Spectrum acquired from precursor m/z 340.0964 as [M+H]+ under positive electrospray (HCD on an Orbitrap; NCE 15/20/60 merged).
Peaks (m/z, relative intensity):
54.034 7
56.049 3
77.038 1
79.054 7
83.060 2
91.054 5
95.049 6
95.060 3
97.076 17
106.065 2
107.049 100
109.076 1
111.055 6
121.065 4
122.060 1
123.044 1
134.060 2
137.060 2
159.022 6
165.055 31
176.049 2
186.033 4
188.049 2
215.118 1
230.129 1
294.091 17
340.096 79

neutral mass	339.0889
precursor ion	C14H18N3O5S+
fragments	294.091 C13H16N3O3S+, 165.055 C9H9O3+, 159.022 C5H7N2O2S+, 107.049 C7H7O+, 97.076 C5H9N2+, 95.049 C6H7O+, 91.054 C7H7+, 79.054 C6H7+
neutral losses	CH2O2 (formic acid (or H2O + CO)) to 294.091
diagnostic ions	91.054 = benzyl/tropylium
formula	C14H17N3O5S
rdbe	8
groups	carboxylic acid, sulfonamide, benzene ring, pyrazole
smiles	c1c(CNS(=O)(=O)c2c(C)cnn2C)cccc1OCC(=O)O
